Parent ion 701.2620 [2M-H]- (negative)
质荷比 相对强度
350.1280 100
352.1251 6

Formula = C17H22ClN3O3
Fragments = 350.1280 C17H21ClN3O3-
Instrument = Bruker timsTOF Pro 2
Collision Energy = 20 eV
Ccs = 262.4
